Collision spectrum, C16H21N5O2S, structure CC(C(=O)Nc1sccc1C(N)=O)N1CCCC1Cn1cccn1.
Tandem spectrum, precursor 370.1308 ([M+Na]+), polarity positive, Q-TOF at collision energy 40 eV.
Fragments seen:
99.102 3%; 110.097 89% = C7H12N+; 147.114 4%; 175.048 4%; 178.134 100% = C10H16N3+; 178.139 13%; 180.145 5%; 191.024 7%; 195.021 6%; 200.117 4%; 207.085 2%
CCS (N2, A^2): 186.0
